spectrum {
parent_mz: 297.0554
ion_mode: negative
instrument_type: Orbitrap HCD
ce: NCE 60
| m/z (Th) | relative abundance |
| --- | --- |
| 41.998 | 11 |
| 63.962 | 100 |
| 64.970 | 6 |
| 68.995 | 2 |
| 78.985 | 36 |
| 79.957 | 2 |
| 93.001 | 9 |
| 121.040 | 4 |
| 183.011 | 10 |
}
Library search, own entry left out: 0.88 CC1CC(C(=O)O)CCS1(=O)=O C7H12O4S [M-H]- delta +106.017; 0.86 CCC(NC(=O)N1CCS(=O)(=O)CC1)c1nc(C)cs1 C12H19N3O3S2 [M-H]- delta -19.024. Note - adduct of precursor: [M-H]-. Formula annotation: C12H14N2O5S. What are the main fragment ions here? 78.985 CH3O2S-, 63.962 O2S-, 41.998 CNO-. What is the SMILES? O=C(NC1CCCS(=O)(=O)C1)c1ccc(C(=O)O)nc1.
